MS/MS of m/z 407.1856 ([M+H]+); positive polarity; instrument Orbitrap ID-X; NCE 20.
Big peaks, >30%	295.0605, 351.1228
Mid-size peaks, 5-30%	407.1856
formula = C25H26O5
class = Isoflavans
np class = Shikimates and Phenylpropanoids > Isoflavonoids > Isoflavones
groups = phenol; benzene ring; prenyl
name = 6,8-diprenylgenistein
smiles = CC(C)=CCc1c(O)c(CC=C(C)C)c2occ(-c3ccc(O)cc3)c(=O)c2c1O
